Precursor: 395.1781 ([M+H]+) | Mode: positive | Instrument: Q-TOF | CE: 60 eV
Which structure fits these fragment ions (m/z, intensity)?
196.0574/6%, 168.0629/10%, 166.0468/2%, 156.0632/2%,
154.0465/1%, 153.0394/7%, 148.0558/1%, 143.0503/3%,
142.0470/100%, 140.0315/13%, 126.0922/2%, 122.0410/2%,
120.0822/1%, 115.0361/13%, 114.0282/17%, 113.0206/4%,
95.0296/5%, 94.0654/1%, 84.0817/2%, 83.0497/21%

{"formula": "C20H24F2N2O4", "smiles": "CCC1CN(C(=O)C2CC(=O)N(c3cc(F)cc(F)c3)C2)CC2(CCOC2)O1", "name": "1-(3,5-difluorophenyl)-4-{7-ethyl-2,6-dioxa-9-azaspiro[4.5]decane-9-carbonyl}pyrrolidin-2-one"}
